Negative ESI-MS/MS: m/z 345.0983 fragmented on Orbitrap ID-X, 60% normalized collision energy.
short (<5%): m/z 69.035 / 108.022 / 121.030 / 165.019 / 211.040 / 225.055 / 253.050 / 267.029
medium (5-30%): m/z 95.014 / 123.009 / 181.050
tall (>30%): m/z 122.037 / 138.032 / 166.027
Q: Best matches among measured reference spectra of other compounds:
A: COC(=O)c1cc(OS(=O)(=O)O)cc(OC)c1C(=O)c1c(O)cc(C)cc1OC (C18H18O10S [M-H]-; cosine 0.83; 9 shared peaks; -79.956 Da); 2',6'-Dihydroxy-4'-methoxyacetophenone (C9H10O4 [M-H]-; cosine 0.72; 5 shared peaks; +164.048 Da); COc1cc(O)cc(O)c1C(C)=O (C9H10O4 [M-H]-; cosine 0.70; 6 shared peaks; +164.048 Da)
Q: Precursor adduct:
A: [M-H]-
Q: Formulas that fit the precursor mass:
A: C18H18O7 (+0.9 ppm), C13H21F3O5S (-1.7 ppm), C19H14N4O3 (-2.9 ppm); 47 CHNOPSFCl formulas within 5 ppm
Q: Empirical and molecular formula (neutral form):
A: C18H18O7
Q: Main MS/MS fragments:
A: 181.050 C9H9O4-; 166.027 C8H6O4-; 138.032 C7H6O3-; 122.037 C7H6O2-
Q: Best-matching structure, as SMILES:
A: O(C)c1cc(C)cc(O)c1C(=O)c1c(OC)cc(O)cc1C(=O)OC
Q: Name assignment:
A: Monomethylsulochrin
